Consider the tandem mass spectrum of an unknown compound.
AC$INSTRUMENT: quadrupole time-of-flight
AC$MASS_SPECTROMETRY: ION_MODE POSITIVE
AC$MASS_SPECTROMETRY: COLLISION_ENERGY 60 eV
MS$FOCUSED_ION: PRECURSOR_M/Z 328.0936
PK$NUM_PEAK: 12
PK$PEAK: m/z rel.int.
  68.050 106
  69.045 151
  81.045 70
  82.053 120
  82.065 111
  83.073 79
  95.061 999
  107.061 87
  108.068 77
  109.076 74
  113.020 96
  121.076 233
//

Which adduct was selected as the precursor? [M+H]+. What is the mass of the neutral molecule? 327.0853. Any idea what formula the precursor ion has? C14H16F2N3O2S+. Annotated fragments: 121.076 C7H9N2+; 95.061 C5H7N2+; 82.065 C5H8N+; 82.053 C4H6N2+; 69.045 C3H5N2+. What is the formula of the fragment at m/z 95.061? C5H7N2+. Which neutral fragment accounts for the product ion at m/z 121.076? C7H7F2NO2S. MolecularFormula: C14H15F2N3O2S. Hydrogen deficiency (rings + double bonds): 8. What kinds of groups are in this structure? sulfonamide; benzene ring; piperidine; imidazole; aryl fluoride. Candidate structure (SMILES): O=S(=O)(c1cc(F)cc(F)c1)N1CCCC(c2ncc[nH]2)C1.
